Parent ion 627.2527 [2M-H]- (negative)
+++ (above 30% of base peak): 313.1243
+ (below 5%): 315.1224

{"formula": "C14H22N2O4S", "instrument": "Bruker timsTOF Pro 2", "collision_energy": "20 eV", "ccs": "240.1"}
